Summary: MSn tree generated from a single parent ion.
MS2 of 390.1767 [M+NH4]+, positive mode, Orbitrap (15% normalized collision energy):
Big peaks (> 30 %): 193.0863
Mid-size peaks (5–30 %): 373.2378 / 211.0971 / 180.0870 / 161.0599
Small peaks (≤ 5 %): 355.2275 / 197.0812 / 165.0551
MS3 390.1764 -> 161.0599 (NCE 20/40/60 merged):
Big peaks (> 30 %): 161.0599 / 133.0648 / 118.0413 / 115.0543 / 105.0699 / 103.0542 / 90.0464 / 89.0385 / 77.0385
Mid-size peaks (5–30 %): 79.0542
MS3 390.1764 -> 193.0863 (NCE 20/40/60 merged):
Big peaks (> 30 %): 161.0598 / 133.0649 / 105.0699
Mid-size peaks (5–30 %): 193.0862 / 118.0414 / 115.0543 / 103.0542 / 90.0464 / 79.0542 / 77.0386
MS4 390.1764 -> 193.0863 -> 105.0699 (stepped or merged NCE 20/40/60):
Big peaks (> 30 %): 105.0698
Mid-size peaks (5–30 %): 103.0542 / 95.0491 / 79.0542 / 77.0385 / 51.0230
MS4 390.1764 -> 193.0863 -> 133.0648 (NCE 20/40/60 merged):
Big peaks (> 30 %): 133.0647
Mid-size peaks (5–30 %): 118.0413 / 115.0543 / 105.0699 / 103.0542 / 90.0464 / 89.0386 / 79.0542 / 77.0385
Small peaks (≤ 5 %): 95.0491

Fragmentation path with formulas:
C17H28NO9+ -(C7H19NO7)-> C10H9O2+
C17H28NO9+ -(C6H15NO6)-> C11H13O3+ -(C2H4O2)-> C9H9O+
1. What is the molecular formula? C17H24O9
2. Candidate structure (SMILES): COc1cc(C=CCO)cc(OC)c1OC1OC(CO)C(O)C(O)C1O
3. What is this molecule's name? Syringin
4. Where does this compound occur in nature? Eleutherococcus senticosus, Viscum album, Magnolia obovata, Magnolia sieboldii and 78 more
